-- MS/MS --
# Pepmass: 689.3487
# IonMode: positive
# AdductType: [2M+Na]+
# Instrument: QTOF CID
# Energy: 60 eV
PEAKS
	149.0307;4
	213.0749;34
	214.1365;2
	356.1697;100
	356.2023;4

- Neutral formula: C16H23N5O3
- In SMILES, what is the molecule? O(C)C(CCC)C(=O)N1CC(C)(c2nnc(-c3cn(C)cn3)o2)C1
